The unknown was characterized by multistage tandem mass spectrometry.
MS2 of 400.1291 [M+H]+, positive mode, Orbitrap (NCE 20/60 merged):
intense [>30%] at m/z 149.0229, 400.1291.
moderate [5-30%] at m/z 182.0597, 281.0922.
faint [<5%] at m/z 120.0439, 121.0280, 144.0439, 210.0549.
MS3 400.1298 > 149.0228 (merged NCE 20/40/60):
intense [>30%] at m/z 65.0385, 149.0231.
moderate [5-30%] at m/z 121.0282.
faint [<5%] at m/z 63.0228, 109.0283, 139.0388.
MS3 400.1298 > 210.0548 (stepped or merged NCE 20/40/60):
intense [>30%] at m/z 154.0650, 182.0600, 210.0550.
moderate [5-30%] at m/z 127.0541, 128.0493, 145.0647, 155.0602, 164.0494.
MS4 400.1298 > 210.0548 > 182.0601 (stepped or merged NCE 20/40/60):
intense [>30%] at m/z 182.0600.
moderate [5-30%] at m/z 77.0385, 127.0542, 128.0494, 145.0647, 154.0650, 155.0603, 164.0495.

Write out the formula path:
C23H18N3O4+ -(C15H13N3O)-> C8H5O3+
C23H18N3O4+ -(C10H10N2O2)-> C13H8NO2+ -(CO)-> C12H8NO+
- Neutral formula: C23H17N3O4
- SMILES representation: Cc1nc2ccccc2c(=O)n1-c1cccc(NC(=O)c2ccc3c(c2)OCO3)c1
